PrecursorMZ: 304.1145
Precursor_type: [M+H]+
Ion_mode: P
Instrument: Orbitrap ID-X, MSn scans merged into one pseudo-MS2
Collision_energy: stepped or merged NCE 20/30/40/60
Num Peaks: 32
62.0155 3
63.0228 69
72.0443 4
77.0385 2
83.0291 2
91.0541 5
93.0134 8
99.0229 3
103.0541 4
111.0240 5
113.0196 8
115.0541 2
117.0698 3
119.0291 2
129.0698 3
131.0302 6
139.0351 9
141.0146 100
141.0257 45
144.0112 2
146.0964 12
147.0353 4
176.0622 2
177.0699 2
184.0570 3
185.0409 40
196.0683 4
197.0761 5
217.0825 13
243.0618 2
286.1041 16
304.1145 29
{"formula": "C17H15F2NO2", "smiles": "C1(c2ccccc2)CN(C(=O)c2c(F)cccc2F)CCO1"}
